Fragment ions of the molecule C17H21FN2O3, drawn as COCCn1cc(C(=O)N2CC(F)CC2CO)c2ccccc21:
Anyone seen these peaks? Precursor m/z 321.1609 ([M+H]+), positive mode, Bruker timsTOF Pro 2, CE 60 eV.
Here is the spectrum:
144.045 999 C9H6NO+
116.050 419 C8H6N+
202.087 244
129.057 195 C9H7N+
170.060 120 C11H8NO+
115.055 105 C6H8FO+
89.039 88
158.061 77
CCS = 245.9
